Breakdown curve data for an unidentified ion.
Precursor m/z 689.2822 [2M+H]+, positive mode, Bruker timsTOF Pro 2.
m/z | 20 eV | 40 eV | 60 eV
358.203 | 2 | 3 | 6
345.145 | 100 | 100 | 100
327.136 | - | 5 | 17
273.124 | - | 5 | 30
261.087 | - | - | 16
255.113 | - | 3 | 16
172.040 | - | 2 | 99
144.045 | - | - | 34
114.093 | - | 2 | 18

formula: C18H20N2O5
smiles: O=C(O)CCN(CC1CCCO1)C(=O)c1cc2ccccc2c(=O)[nH]1
